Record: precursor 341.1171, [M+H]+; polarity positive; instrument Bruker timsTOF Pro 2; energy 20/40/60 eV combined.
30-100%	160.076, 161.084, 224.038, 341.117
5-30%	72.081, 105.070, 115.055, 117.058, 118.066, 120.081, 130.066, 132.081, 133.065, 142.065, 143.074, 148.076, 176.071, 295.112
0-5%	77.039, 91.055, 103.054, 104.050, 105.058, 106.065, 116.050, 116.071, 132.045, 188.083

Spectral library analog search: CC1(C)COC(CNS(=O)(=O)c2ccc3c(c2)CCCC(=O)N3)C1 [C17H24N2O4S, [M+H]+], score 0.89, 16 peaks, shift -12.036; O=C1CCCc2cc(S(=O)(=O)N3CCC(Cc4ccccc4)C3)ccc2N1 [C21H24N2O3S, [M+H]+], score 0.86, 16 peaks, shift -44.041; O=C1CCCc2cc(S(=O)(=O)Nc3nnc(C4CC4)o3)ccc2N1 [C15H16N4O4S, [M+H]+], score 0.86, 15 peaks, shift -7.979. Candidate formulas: C13H14F2N6O3 (+0.8 ppm), C15H20N2O5S (+1.6 ppm), C16H22ClN2O2P (-2.7 ppm), C13H14F6N4 (-7.2 ppm), C8H20F4N6S2 (-8.5 ppm); 83 CHNOPSFCl formulas within 10 ppm. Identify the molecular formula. C15H20N2O5S. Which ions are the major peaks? 224.038 C10H10NO3S+; 161.084 C10H11NO+; 160.076 C10H10NO+; 143.074 C10H9N+; 118.066 C8H8N+. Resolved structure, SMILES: CCCN(CC(=O)O)S(=O)(=O)c1ccc2c(c1)CCCC(=O)N2.
